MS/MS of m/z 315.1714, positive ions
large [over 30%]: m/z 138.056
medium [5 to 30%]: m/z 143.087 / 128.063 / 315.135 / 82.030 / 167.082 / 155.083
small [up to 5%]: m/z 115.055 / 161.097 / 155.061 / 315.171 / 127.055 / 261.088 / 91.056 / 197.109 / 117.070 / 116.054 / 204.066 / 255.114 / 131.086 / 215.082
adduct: [M+H]+
neutral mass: 314.1630
candidate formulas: C11H22N8OS (+1.3 ppm), C18H22N2O3 (+3.4 ppm), C15H26N2O3S (-7.3 ppm); 36 CHNOPSFCl formulas within 10 ppm
formula: C18H22N2O3
rdbe: 9
smiles: c1ccccc1C1OCCC1CNC(=O)c1c(C)noc1CC
name: 5-ethyl-3-methyl-N-{[(2R,3S)-2-phenyloxolan-3-yl]methyl}-1,2-oxazole-4-carboxamide
instrument: Bruker timsTOF Pro 2
collision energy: stepped 20/40/60 eV
ccs: 176.1
